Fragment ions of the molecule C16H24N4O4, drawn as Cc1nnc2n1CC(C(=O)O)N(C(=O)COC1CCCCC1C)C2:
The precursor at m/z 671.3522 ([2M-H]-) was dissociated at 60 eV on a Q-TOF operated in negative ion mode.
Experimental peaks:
137.083 (338), 196.135 (999), 291.184 (250)
Collision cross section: 255.1
